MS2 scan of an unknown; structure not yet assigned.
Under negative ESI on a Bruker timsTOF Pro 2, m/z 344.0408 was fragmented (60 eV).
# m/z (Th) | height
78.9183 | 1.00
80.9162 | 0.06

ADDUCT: [M-H]-
FORMULA: C16H16BrN3O
SMILES: Cc1cc(NC(=O)c2cc(Br)cnc2C2CC2)cc(C)n1
NAME: 5-bromo-2-cyclopropyl-N-(2,6-dimethylpyridin-4-yl)pyridine-3-carboxamide
